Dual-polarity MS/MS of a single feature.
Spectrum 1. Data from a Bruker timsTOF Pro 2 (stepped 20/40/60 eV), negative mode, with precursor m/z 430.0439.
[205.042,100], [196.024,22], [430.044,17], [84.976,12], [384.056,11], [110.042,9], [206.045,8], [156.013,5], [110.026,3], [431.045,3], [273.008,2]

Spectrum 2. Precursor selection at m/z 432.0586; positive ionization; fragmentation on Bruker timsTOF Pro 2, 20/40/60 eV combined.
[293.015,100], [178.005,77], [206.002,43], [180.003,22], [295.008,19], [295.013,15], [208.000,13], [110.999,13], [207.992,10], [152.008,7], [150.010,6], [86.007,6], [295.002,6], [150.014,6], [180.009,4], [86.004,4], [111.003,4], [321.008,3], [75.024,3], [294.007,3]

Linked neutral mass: 431.0512 from 430.0439 as [M-H]-; 431.0513 from 432.0586 as [M+H]+
Best-fit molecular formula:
C20H15ClFN3O3S
Annotate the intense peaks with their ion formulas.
from the [M-H]- precursor, 384.056 C19H12ClFN3O3-; 196.024 C9H7FNOS-; 110.042 C6H5FN-
Connectivity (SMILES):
O=C(Nc1cccc(F)c1)C1CSCN1C(=O)c1cc(-c2cccc(Cl)c2)no1
